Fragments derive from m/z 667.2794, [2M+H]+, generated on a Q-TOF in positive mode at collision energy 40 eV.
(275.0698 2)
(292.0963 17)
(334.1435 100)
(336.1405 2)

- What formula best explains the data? C16H20ClN5O
- What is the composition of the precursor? C32H41Cl2N10O2+
- Translate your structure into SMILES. Cc1c(Cl)cnc(N2CCC3C(C2)NC(=O)N3C(C)C)c1C#N
